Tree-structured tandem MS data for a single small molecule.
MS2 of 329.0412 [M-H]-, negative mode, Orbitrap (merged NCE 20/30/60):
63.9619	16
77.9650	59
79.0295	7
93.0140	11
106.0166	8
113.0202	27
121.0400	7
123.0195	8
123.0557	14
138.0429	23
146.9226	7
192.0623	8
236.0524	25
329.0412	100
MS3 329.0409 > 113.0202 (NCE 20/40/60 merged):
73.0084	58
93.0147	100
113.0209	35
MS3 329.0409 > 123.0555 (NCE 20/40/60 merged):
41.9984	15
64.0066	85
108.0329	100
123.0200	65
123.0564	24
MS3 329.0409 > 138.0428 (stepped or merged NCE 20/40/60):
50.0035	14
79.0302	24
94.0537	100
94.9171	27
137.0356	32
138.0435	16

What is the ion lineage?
C13H11F2N2O4S- -(C7H8N2O4S)-> C6H3F2-
C13H11F2N2O4S- -(C7H4F2O3S)-> C6H7N2O-
C13H11F2N2O4S- -(C7H5F2O2S)-> C6H6N2O2-
- What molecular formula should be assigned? C13H12F2N2O4S
- Identify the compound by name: 2,5-DIFLUOROBENZYL 2,5-DIMETHYL-2H-1,2,6-THIADIAZINE-4-CARBOXYLATE 1,1-DIOXIDE
- Translate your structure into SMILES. CC1=NS(=O)(=O)N(C)C=C1C(=O)OCc1cc(F)ccc1F
